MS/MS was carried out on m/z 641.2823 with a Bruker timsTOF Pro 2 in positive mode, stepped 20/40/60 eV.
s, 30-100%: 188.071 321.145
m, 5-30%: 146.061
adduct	[2M+H]+
formula	C16H20N2O5
smiles	COCCN(CC(=O)O)C(=O)c1ccc2c(c1)CCN2C(C)=O
